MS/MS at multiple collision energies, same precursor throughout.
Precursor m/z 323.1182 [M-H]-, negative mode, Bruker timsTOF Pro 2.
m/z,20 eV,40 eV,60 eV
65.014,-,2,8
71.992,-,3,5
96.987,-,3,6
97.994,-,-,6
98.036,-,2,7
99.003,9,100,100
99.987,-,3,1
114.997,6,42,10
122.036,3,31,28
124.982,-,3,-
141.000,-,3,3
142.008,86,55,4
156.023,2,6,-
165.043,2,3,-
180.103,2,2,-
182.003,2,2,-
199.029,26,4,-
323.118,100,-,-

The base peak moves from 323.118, C14H19N4O3S-, at the lowest energy to 99.003, C3H3N2S-, at the highest.
Fragments: 199.029 C6H7N4O2S-; 142.008 C4H4N3OS-; 99.003 C3H3N2S-
Formula: C14H20N4O3S
Smiles: NC(=O)c1cnc(NC(=O)CNC(=O)CCC2CCCC2)s1
Name: 2-[2-(3-cyclopentylpropanamido)acetamido]-1,3-thiazole-5-carboxamide
